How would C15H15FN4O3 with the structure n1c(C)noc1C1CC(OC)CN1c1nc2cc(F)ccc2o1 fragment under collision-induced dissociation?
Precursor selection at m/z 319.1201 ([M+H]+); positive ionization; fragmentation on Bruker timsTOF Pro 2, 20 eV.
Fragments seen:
319.121 [0.98]
235.088 [1.00]
203.062 [0.16]
